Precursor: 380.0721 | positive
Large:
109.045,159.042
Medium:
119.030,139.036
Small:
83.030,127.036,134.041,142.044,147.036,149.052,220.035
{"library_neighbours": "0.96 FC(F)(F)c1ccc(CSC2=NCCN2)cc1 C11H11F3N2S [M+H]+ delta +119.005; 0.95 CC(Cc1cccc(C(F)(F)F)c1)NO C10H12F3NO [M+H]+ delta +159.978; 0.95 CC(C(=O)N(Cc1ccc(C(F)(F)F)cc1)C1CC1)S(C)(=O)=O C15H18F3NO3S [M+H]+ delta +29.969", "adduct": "[M+H]+", "neutral_mass": "379.0636", "formula": "C14H16F3N3O2S2", "fragments": "119.030 C8H4F+, 109.045 C7H6F+", "rdbe": "7", "smiles": "S(=O)(=O)(Cc1ccccc1C(F)(F)F)Nc1nnc(C(C)(C)C)s1", "name": "N-(5-tert-butyl-1,3,4-thiadiazol-2-yl)-1-[2-(trifluoromethyl)phenyl]methanesulfonamide", "instrument": "Bruker timsTOF Pro 2", "collision_energy": "60 eV", "ccs": "174.6"}
